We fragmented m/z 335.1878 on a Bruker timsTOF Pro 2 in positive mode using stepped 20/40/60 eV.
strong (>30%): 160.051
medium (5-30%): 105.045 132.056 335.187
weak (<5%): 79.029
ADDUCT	[M+H]+
FORMULA	C20H22N4O
SMILES	Cc1ccccc1C1CC(C)N(C(=O)c2c(C)nn3cccnc23)C1
